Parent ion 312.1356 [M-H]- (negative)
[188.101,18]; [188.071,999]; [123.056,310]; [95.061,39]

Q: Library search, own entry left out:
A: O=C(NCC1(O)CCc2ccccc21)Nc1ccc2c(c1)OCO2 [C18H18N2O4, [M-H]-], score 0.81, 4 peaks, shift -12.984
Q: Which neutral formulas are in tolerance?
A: C8H21FN7O3P (+0.4 ppm), C17H19N3O3 (+0.8 ppm), C11H20N7O2P (+4.0 ppm), C15H24NO4P (-4.5 ppm), C12H19F4N3O2 (+4.9 ppm); 18 CHNOPSFCl formulas within 5 ppm
Q: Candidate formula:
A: C17H19N3O3
Q: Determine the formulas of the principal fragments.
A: 188.071 C11H10NO2-, 123.056 C6H7N2O-, 95.061 C5H7N2-
Q: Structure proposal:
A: CC(=NNC(=O)CCC(=O)NCc1ccccc1)c1ccco1
Q: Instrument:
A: Orbitrap ID-X
Q: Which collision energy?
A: NCE 20
